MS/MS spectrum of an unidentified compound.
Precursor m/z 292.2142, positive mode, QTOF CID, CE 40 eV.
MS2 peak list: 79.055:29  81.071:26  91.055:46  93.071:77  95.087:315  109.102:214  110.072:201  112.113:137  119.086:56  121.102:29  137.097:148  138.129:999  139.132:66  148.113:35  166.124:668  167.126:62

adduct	[M+H]+
neutral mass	291.2059
fragments	166.124 C10H16NO+, 138.129 C9H16N+, 95.087 C7H11+
formula	C15H25N5O
smiles	CCn1ncc(CNC(=O)C2CNCC23CCCCC3)n1
